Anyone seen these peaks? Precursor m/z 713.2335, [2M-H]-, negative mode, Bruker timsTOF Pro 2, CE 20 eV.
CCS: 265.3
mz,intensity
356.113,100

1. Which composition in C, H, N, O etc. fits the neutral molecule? C19H19NO6
2. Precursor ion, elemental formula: C38H37N2O12-
